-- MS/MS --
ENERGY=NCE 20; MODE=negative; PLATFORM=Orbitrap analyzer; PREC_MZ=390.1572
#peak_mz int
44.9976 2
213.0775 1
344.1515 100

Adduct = [M+HCOO]-
Formula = C20H19N5O
Smiles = Cn1nccc1-c1ccc(CNC(=O)Cn2ccc3ccccc32)cn1
